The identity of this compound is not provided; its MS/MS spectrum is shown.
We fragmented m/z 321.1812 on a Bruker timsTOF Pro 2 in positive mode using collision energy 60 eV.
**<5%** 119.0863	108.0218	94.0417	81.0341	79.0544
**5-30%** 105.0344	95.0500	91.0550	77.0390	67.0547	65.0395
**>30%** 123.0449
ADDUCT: [M+H]+
FORMULA: C17H24N2O4
SMILES: CCc1ccoc1C(=O)N1CCC(C2CCC(C(N)=O)O2)CC1
